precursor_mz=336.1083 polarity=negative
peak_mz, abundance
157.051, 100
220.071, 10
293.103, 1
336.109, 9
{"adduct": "[M-H]-", "candidate_formulas": "C15H14F3N5O (+1.6 ppm), C13H19N7S2 (+3.7 ppm), C11H22F3NO5S (-4.5 ppm), C15H20ClN5S (+8.3 ppm), C11H21Cl2N7O (-8.6 ppm); 59 CHNOPSFCl formulas within 10 ppm", "formula": "C15H14F3N5O", "precursor_ion": "C15H13F3N5O-", "smiles": "FC(F)(F)CN1CCC(c2nc(-c3nccc4[nH]ccc34)no2)C1", "instrument": "Bruker timsTOF Pro 2", "collision_energy": "20 eV", "ccs": "179.7"}
